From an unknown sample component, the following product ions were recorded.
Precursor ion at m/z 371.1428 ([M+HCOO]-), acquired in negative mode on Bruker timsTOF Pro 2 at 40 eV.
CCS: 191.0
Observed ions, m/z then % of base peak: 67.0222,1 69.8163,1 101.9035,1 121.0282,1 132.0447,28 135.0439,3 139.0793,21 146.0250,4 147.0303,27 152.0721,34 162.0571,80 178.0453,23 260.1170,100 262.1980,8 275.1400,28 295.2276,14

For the [M+HCOO]- case the neutral comes to 371.1428 - 44.9982 = 326.1446 Da.
Elemental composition C16H20F2N2O3 (+1.2 ppm, RDBE 7), picked from 44 formulas within 10 ppm.
Assigned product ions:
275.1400 C15H19N2O3-, loss of C2H2F2O2
260.1170 C14H16N2O3-, loss of C3H5F2O2
152.0721 C8H10NO2-, loss of C9H11F2NO3
135.0439 C8H7O2-, loss of C9H14F2N2O3
132.0447 C8H6NO-, loss of C9H15F2NO4
Proposed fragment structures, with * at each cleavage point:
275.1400 *Oc1ccc(OC)cc1CNC(=O)N1CCC(=C)CC1
260.1170 *Oc1ccc(O*)c(CNC(=O)N2CCC(=C)CC2)c1
152.0721 *NCc1cc(OC)ccc1O*
135.0439 *Cc1cc(OC)ccc1O*
Conclusion: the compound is C(NC(=O)N1CCC(=C)CC1)c1cc(OC)ccc1OC(F)F, formula C16H20F2N2O3.
